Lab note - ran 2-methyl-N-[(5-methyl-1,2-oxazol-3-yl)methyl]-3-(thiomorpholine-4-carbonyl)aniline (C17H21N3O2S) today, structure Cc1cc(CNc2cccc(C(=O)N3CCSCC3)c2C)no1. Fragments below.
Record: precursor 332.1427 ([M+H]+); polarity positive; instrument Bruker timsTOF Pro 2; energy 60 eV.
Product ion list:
# peak_mz | int
91.054 | 25
97.053 | 30
104.050 | 33
117.058 | 27
118.065 | 35
143.062 | 21
157.076 | 100
158.084 | 56
CCS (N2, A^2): 179.2
